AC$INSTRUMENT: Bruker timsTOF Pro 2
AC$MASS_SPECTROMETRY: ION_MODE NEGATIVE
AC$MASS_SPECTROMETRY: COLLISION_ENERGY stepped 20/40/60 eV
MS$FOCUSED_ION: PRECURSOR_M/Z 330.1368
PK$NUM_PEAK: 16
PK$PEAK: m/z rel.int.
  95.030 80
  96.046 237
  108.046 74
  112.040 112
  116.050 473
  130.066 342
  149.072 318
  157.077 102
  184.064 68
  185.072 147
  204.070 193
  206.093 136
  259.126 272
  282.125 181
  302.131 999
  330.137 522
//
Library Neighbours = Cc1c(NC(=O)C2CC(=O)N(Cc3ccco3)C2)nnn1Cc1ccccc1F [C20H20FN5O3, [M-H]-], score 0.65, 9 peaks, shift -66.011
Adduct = [M-H]-
Neutral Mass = 331.1445
Candidate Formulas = C16H18FN5O2 (-1.1 ppm), C18H22ClN3O (-3.2 ppm), C11H27ClN3O4P (+3.9 ppm), C15H23ClFN3O2 (-6.7 ppm), C11H24F2N3O4P (-9.6 ppm); 42 CHNOPSFCl formulas within 10 ppm
Formula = C16H18FN5O2
Smiles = Cc1c(NC(=O)C2(C)CNC(=O)C2)nnn1Cc1ccccc1F
